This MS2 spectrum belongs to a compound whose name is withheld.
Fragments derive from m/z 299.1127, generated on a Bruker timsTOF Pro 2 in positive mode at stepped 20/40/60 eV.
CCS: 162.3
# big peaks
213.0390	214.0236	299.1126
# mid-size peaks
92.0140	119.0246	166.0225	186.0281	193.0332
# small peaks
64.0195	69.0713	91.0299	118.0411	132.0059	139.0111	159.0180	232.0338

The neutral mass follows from [M+H-H2O]+ as 299.1127 + 17.0033 = 316.1160 Da.
Of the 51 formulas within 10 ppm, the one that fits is C13H15F3N4O2 (+4.0 ppm, RDBE 7).
Observed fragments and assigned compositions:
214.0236 C8H3F3N3O+, loss of C5H11N
213.0390 C8H4F3N4+, loss of C5H10O
186.0281 C7H3F3N3+, loss of C6H11NO
Substructures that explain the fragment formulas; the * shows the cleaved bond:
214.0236 *C(=O)c1nc(C(F)(F)F)n2ccncc12
186.0281 *c1nc(C(F)(F)F)n2ccncc12
Assigned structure n1c(C(=O)NC(CO)C(C)C)c2cnccn2c1C(F)(F)F; molecular formula C13H15F3N4O2.
